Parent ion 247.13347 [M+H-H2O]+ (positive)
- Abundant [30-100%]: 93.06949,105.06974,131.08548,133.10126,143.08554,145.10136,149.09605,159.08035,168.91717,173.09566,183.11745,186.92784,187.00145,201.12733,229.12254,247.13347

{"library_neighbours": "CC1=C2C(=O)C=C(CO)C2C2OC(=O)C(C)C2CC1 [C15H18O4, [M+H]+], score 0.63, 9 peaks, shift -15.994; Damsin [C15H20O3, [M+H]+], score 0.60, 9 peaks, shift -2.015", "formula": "C15H20O4", "np_class": "Terpenoids; Sesquiterpenoids", "smiles": "C=C1C(=O)OCC1CC=C(C)CC1CC(C)C(=O)O1", "name": "(4R)-3-methylidene-4-[(E)-3-methyl-4-(4-methyl-5-oxooxolan-2-yl)but-2-enyl]oxolan-2-one", "main_family": "Asteraceae", "instrument": "Orbitrap ID-X", "collision_energy": "NCE 30"}
